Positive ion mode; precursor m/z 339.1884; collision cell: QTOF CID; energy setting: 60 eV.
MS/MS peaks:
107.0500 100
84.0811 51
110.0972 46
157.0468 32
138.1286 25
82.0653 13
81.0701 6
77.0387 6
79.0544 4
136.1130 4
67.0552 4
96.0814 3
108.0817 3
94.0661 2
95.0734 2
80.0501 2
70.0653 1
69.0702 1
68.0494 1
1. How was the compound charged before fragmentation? [M+H]+
2. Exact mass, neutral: 338.1806
3. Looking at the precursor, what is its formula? C18H25F2N2O2+
4. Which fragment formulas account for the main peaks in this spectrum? 157.0468 C8H7F2O+, 138.1286 C9H16N+, 110.0972 C7H12N+, 84.0811 C5H10N+, 82.0653 C5H8N+, 81.0701 C6H9+, 79.0544 C6H7+, 77.0387 C6H5+
5. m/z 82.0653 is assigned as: C5H8N+
6. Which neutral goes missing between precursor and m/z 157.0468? C10H18N2O
7. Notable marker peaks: 84.0811 = tetrahydropyridinium (piperidine type), 77.0387 = phenyl
8. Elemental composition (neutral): C18H24F2N2O2
9. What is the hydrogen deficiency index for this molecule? 7
10. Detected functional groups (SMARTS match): amide; tertiary amine; benzene ring; piperidine
11. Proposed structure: O=C(Cc1ccc(OC(F)F)cc1)NC1CCN(C2CCC2)CC1
